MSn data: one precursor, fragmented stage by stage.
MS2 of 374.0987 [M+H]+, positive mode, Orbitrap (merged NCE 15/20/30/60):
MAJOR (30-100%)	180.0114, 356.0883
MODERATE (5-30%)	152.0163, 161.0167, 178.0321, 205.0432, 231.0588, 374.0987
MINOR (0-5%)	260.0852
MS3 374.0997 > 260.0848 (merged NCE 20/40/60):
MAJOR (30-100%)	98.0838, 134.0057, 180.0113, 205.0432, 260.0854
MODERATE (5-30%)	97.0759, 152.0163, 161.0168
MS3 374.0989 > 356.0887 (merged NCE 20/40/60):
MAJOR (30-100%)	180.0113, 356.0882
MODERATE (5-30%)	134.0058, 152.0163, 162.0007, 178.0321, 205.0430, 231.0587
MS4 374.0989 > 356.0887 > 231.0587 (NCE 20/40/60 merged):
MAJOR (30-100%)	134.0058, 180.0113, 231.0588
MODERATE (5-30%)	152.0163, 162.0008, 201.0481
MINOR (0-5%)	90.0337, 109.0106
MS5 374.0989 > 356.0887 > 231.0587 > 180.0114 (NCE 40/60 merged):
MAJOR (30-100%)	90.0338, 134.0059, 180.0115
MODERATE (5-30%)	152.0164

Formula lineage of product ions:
C18H20N3O2S2+ -(C5H6OS)-> C13H14N3OS+
C18H20N3O2S2+ -(H2O)-> C18H18N3OS2+ -(C6H7NS)-> C12H11N2OS+
What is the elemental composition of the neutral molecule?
C18H19N3O2S2
Propose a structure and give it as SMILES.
N1(C(=O)c2nc3ccccc3s2)CCN(CC(O)c2cccs2)CC1
